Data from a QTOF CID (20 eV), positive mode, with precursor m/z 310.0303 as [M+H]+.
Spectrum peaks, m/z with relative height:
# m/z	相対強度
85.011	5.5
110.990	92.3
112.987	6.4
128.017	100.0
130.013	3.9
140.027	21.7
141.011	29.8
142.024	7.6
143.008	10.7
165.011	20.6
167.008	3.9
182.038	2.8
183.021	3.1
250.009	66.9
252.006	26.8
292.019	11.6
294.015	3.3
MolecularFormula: C14H12ClNO3S
Functional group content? carboxylic acid; amide; benzene ring; thiophene; aryl chloride
Give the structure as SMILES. O=C(O)CC(NC(=O)c1ccsc1)c1ccccc1Cl
